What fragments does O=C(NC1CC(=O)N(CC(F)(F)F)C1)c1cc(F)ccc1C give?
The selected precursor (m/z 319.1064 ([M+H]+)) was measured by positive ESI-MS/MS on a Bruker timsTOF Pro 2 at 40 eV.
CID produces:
{"ions": [[96.0447, 7], [110.0229, 9], [111.0609, 9], [118.0457, 7], [137.0403, 6], [138.0545, 7], [146.0419, 52], [166.0482, 100]]}
Collision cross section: 169.3
